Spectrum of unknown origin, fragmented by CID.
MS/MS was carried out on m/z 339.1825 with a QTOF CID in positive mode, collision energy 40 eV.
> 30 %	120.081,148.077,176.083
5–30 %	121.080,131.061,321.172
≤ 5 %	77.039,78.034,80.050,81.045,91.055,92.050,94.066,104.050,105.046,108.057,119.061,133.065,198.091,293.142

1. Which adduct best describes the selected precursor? [M+H]+
2. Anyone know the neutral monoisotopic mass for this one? 338.1743
3. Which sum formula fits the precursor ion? C19H23N4O2+
4. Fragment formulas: 321.172 C19H21N4O+, 176.083 C9H10N3O+, 148.077 C9H10NO+, 131.061 C8H7N2+, 120.081 C8H10N+
5. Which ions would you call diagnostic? 91.055 = benzyl/tropylium, 77.039 = phenyl
6. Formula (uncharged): C19H22N4O2
7. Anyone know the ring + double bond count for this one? 11
8. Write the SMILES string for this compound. CC1CCN(C(=O)c2ccc(N3CCCC3)nn2)c2c(O)cccc21
